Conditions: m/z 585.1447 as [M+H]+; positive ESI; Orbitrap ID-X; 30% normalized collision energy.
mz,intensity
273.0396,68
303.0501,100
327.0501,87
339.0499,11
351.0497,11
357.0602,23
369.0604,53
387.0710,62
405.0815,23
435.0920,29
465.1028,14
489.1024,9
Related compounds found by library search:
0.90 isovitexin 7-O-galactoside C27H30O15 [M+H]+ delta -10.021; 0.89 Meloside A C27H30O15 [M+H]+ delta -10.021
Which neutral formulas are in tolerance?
C25H28O16 (-0.5 ppm), C16H27ClF5N10O2PS (-1.9 ppm), C32H25ClN2O7 (+4.1 ppm); 445 CHNOPSFCl formulas within 5 ppm
Neutral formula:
C25H28O16
Precursor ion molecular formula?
C25H29O16+
Which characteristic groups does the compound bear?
phenol; alcohol; glycoside; benzene ring
Best-matching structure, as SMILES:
O=c1c2cc(OC3OC(CO)C(O)C(O)C3O)c(O)cc2oc2cc(O)c(C3OC(CO)C(O)C(O)C3O)c(O)c12
Name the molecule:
Neomangiferin
Primary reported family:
Gentianaceae
